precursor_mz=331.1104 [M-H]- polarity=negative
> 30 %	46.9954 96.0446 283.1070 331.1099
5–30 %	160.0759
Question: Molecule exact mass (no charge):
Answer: 332.1195
Question: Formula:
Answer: C17H20N2O3S
Question: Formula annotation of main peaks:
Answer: 283.1070 C16H15N2O3-, 160.0759 C10H10NO-, 96.0446 C5H6NO-, 46.9954 CH3S-
Question: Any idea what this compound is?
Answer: N-[1-{[(2-furylmethyl)amino]carbonyl}-3-(methylsulfanyl)propyl]benzamide
Question: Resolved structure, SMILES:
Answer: CSCCC(NC(=O)c1ccccc1)C(=O)NCc1ccco1
Question: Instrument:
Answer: Orbitrap ID-X
Question: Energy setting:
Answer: 20% (normalized)
